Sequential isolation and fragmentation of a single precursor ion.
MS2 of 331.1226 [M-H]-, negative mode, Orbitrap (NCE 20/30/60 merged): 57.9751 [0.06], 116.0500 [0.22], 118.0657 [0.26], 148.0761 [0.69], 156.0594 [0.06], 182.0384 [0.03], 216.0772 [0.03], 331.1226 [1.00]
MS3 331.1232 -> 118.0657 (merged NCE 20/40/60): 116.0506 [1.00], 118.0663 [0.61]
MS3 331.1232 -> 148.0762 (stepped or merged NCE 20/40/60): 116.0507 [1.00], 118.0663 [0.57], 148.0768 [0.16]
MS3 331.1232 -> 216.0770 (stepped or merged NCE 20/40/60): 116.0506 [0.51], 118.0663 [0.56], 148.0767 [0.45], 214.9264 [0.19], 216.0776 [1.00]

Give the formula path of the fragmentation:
C16H19N4O2S- -(C8H11N3O2S)-> C8H8N-
C16H19N4O2S- -(C7H9N3OS)-> C9H10NO-
Formula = C16H20N4O2S
Smiles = CCCCc1nnc(NC(=O)N2CC(CO)c3ccccc32)s1
